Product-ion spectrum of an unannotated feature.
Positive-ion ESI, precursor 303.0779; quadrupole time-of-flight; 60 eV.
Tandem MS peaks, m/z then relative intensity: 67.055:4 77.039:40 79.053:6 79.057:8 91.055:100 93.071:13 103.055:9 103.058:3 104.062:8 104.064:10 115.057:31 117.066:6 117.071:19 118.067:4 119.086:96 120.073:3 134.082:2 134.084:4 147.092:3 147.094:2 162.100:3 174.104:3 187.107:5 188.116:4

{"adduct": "[M+Na]+", "neutral_mass": "280.0882", "precursor_ion": "C13H16N2NaO3S+", "fragments": "119.086 C9H11+; 91.055 C7H7+; 77.039 C6H5+", "diagnostic_ions": "91.055 = benzyl/tropylium, 77.039 = phenyl", "formula": "C13H16N2O3S", "rdbe": "7", "groups": "benzene ring", "smiles": "Cc1ccc(C)c(CS(=O)(=O)Cc2nnc(C)o2)c1"}
